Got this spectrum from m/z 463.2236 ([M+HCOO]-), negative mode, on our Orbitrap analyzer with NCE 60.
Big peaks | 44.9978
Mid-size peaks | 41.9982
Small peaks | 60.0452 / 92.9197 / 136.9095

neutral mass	418.2250
formula	C18H34N4O5S
rdbe	4
class	Organoheterocyclic compounds / Biotin and derivatives
groups	amide; primary amine; urea; thioether
smiles	NCCOCCOCCOCCNC(=O)CCCCC1SCC2NC(=O)NC21
name	Biotin-PEG3-Amine
